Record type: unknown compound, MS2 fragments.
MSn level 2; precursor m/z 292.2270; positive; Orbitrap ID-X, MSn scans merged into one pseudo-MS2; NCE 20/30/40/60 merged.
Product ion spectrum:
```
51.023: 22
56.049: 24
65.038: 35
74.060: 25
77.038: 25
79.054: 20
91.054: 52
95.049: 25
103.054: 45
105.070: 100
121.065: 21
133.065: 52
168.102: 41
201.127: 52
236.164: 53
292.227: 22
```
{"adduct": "[M+H]+", "formula": "C18H29NO2", "smiles": "CC(C)(C)NCC(O)COc1ccccc1C1CCCC1", "name": "penbutolol"}
